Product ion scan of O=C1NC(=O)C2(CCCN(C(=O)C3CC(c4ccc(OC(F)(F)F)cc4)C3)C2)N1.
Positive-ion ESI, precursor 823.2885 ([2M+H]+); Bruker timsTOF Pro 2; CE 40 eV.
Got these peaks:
170.092/0.22 [C7H12N3O2+]
215.068/0.12 [C11H10F3O+]
243.065/0.05
412.147/1.00 [C19H21F3N3O4+]
